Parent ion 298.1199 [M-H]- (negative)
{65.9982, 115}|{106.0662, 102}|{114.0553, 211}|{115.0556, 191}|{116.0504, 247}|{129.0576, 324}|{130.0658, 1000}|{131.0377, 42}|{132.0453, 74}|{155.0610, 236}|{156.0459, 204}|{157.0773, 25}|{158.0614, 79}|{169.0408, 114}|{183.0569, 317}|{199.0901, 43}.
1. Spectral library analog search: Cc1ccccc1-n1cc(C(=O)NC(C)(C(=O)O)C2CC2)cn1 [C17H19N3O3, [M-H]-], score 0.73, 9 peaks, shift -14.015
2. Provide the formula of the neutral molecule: C16H17N3O3
3. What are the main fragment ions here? 183.0569 C11H7N2O-, 155.0610 C10H7N2-, 114.0553 C5H8NO2-
4. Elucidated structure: O=C(O)C1CCCN1C(=O)c1cnn(-c2ccccc2C)c1
5. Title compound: (2R)-1-[1-(2-methylphenyl)-1H-pyrazole-4-carbonyl]pyrrolidine-2-carboxylic acid
6. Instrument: Bruker timsTOF Pro 2
7. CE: 60 eV
8. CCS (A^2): 173.2
